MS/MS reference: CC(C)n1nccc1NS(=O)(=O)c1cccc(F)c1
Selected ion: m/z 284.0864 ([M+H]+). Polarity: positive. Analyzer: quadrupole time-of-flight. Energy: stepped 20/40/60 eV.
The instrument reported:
m/z (Th);Int.
82.040;7.8
83.048;41.5
95.030;9.5
121.033;4.1
142.996;3.2
147.048;2.9
149.052;21.5
176.062;20.3
224.029;9.0
242.040;100.0
244.037;6.6
284.087;6.6
